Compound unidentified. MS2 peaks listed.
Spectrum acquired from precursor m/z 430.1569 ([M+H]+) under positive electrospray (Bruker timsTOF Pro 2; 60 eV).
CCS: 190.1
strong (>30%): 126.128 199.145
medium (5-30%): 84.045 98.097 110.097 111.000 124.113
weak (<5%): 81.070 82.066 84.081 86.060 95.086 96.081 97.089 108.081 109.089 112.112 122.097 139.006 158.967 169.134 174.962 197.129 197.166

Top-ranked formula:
C19H28ClN3O4S
In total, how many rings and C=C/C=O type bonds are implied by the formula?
7
Structure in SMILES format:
C(NC(=O)C1CN(S(=O)(=O)c2ccccc2Cl)CCO1)C1(C)CCN(C)CC1
